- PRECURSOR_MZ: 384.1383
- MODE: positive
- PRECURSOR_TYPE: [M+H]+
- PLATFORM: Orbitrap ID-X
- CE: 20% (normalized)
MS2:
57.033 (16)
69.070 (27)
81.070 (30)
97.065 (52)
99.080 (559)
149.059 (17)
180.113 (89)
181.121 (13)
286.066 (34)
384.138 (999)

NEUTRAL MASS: 383.1315
PRECURSOR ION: C17H23FN3O4S+
FRAGMENTS: 180.113 C9H14N3O+, 99.080 C6H11O+, 97.065 C6H9O+
FORMULA: C17H22FN3O4S
RDBE: 8
GROUPS: aniline nitrogen; sulfonamide; benzene ring; pyrazole; aryl fluoride
SMILES: CCOc1ccc(S(=O)(=O)Nc2cnn(CC3CCOCC3)c2)cc1F
